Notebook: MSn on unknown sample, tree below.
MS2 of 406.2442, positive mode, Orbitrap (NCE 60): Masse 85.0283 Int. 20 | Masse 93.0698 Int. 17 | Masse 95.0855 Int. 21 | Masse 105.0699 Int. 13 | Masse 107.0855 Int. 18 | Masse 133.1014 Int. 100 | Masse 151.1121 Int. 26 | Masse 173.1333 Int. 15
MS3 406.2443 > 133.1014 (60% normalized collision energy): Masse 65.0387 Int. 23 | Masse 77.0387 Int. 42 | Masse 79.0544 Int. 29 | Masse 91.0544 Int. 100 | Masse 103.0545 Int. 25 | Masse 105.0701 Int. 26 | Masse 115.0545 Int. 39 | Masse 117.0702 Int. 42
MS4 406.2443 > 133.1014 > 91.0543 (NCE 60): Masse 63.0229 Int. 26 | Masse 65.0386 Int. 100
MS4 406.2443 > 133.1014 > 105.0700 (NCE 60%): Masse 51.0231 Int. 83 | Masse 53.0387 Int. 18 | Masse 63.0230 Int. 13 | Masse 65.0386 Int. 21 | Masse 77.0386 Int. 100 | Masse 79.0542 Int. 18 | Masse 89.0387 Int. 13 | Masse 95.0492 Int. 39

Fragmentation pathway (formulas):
C19H36NO8+ -(C9H23NO8)-> C10H13+ -(C3H6)-> C7H7+
C19H36NO8+ -(C9H23NO8)-> C10H13+ -(C2H4)-> C8H9+
Question: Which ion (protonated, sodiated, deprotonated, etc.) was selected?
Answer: [M+NH4]+
Question: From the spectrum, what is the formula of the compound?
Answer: C19H32O8
Question: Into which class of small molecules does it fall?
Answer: Lipids and lipid-like molecules > Prenol lipids > Terpene glycosides
Question: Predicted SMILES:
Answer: CC(=O)CCC1=C(C)C(OC2OC(CO)C(O)C(O)C2O)C(O)CC1(C)C
